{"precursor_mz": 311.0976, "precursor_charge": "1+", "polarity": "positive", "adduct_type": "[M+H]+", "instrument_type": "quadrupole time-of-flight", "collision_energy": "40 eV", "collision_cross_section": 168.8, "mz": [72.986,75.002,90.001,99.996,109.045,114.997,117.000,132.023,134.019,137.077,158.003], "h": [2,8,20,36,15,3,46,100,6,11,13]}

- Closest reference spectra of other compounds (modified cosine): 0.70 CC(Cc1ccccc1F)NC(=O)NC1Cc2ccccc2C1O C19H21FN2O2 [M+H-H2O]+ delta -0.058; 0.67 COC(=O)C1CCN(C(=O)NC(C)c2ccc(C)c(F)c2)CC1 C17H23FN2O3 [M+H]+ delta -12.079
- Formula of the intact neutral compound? C13H15FN4O2S
- Determine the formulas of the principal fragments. 132.023 C3H6N3OS+; 109.045 C7H6F+; 99.996 C2H2N3S+
- Product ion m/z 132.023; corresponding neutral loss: C10H10FNO
- Give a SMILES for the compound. COc1nnc(NC(=O)NC(C)(C)c2cccc(F)c2)s1
